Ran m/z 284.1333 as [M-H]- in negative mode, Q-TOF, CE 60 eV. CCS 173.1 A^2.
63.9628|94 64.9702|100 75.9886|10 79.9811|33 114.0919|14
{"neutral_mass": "285.1399", "candidate_formulas": "C9H18F3N5O2 (-2.4 ppm), C14H23NO3S (+2.5 ppm), C10H22F2N3O2P (-4.2 ppm), C9H24ClN5OS (+5.5 ppm), C15H16FN5 (+5.6 ppm); 17 CHNOPSFCl formulas within 10 ppm", "formula": "C14H23NO3S", "fragments": "114.0919 C6H12NO-, 79.9811 H2NO2S-, 64.9702 HO2S-, 63.9628 O2S-", "smiles": "CC(C)(C)C(O)CNS(=O)(=O)CCc1ccccc1"}
